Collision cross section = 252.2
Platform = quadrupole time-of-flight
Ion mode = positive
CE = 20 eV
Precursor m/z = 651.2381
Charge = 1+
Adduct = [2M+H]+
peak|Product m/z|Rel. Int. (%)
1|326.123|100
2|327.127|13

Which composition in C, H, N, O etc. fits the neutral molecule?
C14H14F3N5O
Determine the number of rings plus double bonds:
9
